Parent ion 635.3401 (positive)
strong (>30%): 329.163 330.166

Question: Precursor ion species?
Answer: [2M+Na]+
Question: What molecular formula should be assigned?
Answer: C17H23FN2O2
Question: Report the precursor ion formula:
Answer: C34H46F2N4NaO4+
Question: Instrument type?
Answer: Bruker timsTOF Pro 2
Question: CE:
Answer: 40 eV
Question: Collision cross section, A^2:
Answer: 254.6
